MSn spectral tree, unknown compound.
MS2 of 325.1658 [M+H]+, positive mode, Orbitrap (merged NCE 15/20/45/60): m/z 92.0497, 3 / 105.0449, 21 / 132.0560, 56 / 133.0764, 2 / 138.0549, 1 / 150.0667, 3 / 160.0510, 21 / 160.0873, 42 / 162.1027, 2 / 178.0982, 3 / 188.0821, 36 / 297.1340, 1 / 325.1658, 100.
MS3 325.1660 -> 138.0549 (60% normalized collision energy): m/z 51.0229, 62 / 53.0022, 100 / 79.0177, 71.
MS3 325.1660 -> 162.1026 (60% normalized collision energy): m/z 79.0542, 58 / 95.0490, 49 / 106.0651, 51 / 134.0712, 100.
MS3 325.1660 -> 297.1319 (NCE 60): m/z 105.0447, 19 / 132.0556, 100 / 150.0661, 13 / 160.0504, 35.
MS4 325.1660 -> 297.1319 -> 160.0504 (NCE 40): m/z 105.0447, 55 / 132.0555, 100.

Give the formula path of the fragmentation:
C18H21N4O2+ -(C11H13N3)-> C7H8NO2+
C18H21N4O2+ -(C9H9NO2)-> C9H12N3+
{"formula": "C18H20N4O2", "smiles": "c1(OCC)cccc(NC(=O)c2cc3cnn(CC)c3nc2C)c1"}
